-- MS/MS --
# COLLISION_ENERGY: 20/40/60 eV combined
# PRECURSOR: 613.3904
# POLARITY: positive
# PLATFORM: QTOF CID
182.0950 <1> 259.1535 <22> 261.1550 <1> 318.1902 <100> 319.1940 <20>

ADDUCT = [2M+Na]+
NEUTRAL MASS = 295.2008
FORMULA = C14H25N5O2
RDBE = 5
NAME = 2-{3-hydroxy-1-[(5-methyl-4-propyl-4H-1,2,4-triazol-3-yl)methyl]piperidin-3-yl}acetamide
SMILES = CCCn1c(C)nnc1CN1CCCC(O)(CC(N)=O)C1
